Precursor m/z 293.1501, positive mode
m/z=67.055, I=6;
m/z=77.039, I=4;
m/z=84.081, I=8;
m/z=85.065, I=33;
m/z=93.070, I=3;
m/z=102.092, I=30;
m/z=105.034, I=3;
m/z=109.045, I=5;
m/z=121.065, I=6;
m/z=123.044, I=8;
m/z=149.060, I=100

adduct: [M+H]+
formula: C15H20N2O4
fragments: 149.060 C9H9O2+; 102.092 C5H12NO+; 85.065 C5H9O+
diagnostic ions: 77.039 = phenyl
groups: urea, benzene ring
smiles: O=C(NCc1ccc2c(c1)OCCO2)NCC1CCCO1
instrument: Bruker timsTOF Pro 2
collision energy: 40 eV
ccs: 167.6
